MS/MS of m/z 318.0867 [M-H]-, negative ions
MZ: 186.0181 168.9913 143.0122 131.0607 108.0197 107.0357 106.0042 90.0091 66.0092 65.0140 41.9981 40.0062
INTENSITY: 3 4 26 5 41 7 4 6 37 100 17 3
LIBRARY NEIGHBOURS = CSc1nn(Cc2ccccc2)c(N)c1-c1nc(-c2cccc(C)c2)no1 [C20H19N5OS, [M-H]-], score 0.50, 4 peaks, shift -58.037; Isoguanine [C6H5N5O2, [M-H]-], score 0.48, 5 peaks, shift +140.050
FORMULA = C13H14ClN7O
CLASS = Pyrazines
GROUPS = amide; guanidine; benzene ring; aryl chloride
SMILES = c1(N)nc(N)c(Cl)nc1C(=O)NC(N)=NCc1ccccc1
NAME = Benzamil
INSTRUMENT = Orbitrap ID-X
COLLISION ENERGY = NCE 60
